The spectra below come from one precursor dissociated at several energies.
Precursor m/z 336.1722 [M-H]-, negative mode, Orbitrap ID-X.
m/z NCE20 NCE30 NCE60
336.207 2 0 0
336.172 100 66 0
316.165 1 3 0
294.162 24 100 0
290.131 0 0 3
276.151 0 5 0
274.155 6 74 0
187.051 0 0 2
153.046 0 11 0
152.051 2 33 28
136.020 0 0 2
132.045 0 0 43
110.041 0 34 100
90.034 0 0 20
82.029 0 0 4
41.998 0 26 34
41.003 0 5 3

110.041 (C6H5FN-) becomes the base peak at high energy, while 336.172 (C17H23FN3O3-) holds that role at low energy.
1. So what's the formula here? C17H24FN3O3
2. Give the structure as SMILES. CCC(CO)N1CCN(C(=O)c2cc(NC(C)=O)ccc2F)CC1
